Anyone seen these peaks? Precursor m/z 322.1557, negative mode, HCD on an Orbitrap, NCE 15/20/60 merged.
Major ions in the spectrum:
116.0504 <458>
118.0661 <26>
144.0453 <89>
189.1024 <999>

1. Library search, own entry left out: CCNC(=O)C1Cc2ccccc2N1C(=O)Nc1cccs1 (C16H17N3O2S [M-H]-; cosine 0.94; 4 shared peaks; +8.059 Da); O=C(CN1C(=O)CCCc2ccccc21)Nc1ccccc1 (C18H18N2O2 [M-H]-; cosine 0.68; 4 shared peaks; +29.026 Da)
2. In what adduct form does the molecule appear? [M-H]-
3. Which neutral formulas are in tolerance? C19H21N3O2 (-1.2 ppm), C12H21N9S (-3.4 ppm), C14H24F3N3S (-4.1 ppm), C13H27Cl2N5 (-4.3 ppm), C16H22FN3O3 (-4.8 ppm); 15 CHNOPSFCl formulas within 5 ppm
4. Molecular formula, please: C19H21N3O2
5. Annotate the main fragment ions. 189.1024 C11H13N2O-, 144.0453 C9H6NO-, 116.0504 C8H6N-
6. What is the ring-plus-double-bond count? 11
7. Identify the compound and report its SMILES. CCNC(=O)C1Cc2ccccc2N1C(=O)NCc1ccccc1
